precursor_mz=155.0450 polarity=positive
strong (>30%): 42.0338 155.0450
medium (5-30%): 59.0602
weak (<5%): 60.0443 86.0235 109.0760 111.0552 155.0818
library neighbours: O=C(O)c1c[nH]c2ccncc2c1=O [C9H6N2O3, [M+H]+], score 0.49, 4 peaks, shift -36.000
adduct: [M+H]+
neutral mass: 154.0378
formula: C6H6N2O3
smiles: Cn1cnc(C(=O)O)cc1=O
name: 1-methyl-6-oxo-1,6-dihydropyrimidine-4-carboxylic acid
instrument: Orbitrap ID-X
collision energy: 20% (normalized)
